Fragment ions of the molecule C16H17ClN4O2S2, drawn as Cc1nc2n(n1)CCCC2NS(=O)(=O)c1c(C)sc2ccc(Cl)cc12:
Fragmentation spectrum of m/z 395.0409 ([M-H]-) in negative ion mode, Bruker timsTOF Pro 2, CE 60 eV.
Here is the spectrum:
77.965 [8] / 82.040 [100] / 96.055 [9] / 147.067 [27] / 149.083 [43]
166.973 [15] / 179.980 [87] / 180.988 [86]
Ion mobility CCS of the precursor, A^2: 193.2
